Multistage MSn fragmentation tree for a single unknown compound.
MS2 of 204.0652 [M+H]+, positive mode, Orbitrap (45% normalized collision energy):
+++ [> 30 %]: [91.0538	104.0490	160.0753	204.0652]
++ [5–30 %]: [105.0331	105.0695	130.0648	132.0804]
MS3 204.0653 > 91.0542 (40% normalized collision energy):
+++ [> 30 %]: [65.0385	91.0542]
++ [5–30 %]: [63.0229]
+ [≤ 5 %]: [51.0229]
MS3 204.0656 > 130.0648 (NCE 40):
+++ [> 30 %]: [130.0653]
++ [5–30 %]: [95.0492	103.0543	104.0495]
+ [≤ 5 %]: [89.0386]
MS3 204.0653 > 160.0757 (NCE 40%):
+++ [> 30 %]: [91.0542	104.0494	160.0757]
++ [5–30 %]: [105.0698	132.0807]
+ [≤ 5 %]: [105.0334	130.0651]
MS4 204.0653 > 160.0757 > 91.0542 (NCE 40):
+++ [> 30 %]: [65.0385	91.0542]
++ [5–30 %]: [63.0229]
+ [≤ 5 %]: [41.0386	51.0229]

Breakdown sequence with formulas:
C11H10NO3+ -(C2H2O3)-> C9H8N+
C11H10NO3+ -(CO2)-> C10H10NO+
Q: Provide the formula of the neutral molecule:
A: C11H9NO3
Q: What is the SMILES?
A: Cc1nc(-c2ccccc2)oc1C(=O)O
Q: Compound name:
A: 4-methyl-2-phenyl-1,3-oxazole-5-carboxylic Acid
